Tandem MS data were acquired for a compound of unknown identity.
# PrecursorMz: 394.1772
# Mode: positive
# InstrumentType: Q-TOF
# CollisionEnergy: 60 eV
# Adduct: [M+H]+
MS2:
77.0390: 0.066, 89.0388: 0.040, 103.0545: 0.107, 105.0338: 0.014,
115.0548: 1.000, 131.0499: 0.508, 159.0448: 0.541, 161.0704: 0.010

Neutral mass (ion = [M+H]+): 394.1772 - 1.0073 = 393.1699 Da.
95 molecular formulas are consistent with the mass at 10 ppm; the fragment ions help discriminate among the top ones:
C19H24FN3O5 -0.2 ppm, 100%
C15H23N9O2S +1.0 ppm, 100%
C22H23N3O4 +2.7 ppm, 100%
Parsimony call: C22H23N3O4 (+2.7 ppm, RDBE 13) beats C19H24FN3O5, which covers the fragments equally but needs more heteroatom kinds.
Assigned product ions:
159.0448 C10H7O2+, loss of C12H17N3O2
131.0499 C9H7O+, loss of C13H17N3O3
115.0548 C9H7+, loss of C13H17N3O4
103.0545 C8H7+, loss of C14H17N3O4
89.0388 C7H5+, loss of C15H19N3O4
77.0390 C6H5+, loss of C16H19N3O4; phenyl
Possible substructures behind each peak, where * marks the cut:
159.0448 *C(=O)C1=Cc2ccccc2OC1
131.0499 *C1=Cc2ccccc2OC1
These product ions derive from CCN(CCC(=O)Nc1ccc(C(N)=O)cc1)C(=O)C1=Cc2ccccc2OC1, molecular formula C22H23N3O4.
